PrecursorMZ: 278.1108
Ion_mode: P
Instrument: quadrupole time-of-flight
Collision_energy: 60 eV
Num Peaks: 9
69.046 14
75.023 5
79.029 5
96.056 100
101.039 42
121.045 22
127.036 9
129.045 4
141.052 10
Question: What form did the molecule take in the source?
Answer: [M+H]+
Question: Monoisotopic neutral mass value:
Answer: 277.1027
Question: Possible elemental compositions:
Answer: C9H11N9O2 (-0.2 ppm), C14H13F2N3O (+3.1 ppm), C14H16FN3S (-5.0 ppm), C8H16ClN7O2 (-6.8 ppm), C11H20ClN3OS (+7.1 ppm); 23 CHNOPSFCl formulas within 10 ppm
Question: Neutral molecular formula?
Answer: C14H13F2N3O
Question: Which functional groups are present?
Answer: amide; benzene ring; aryl fluoride
Question: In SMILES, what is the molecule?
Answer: CC(CC(=O)Nc1cnccn1)c1ccc(F)cc1F
